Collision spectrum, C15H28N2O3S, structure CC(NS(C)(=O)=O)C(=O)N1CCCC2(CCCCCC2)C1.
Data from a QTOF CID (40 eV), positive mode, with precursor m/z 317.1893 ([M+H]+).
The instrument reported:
{"peaks": [[274.1478, 6, "C13H24NO3S+"], [196.1705, 71, "C12H22NO+"], [194.1912, 6, "C13H24N+"], [194.1548, 6, "C12H20NO+"], [168.1753, 100, "C11H22N+"], [166.1597, 12, "C11H20N+"], [122.0276, 60, "C3H8NO2S+"], [109.1016, 12, "C8H13+"], [95.0860, 17, "C7H11+"], [83.0858, 3, "C6H11+"], [81.0703, 4, "C6H9+"]]}
CCS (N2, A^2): 173.7
